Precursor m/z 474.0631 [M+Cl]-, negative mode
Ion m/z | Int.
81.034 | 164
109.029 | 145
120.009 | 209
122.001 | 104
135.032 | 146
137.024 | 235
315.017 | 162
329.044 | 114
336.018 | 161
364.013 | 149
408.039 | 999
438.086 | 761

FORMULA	C22H18ClN3O5
PRECURSOR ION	C22H18Cl2N3O5-
SMILES	COc1cc(C(=O)Nc2ccc(Cl)c(-c3nc4ncccc4o3)c2)cc(OC)c1OC
INSTRUMENT	Orbitrap ID-X, MSn scans merged into one pseudo-MS2
COLLISION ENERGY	NCE 15/20/40/60 merged
